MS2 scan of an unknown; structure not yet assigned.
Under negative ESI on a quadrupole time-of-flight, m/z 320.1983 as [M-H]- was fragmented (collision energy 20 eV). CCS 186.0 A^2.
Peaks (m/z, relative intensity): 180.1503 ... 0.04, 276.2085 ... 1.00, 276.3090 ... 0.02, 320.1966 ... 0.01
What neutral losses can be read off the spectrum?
CO2 (carbon dioxide) to 276.2085
Proposed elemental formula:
C17H27N3O3
Structure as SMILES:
CC(C)Cn1ncc(NC(=O)C2(C(=O)O)CCCC2)c1C(C)C
